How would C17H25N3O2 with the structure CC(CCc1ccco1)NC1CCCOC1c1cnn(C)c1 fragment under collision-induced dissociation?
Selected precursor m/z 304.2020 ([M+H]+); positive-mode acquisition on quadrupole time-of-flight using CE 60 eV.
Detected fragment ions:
strong (>30%): 81.034 [C5H5O+] 95.061 [C5H7N2+]
medium (5-30%): 68.050 [C4H6N+] 77.039 [C6H5+] 80.050 [C5H6N+] 82.066 [C5H8N+] 83.061 [C4H7N2+] 94.066 [C6H8N+] 107.061 [C6H7N2+] 109.077 [C6H9N2+] 119.061 [C7H7N2+] 123.079 [C8H11O+]
CCS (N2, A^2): 168.7
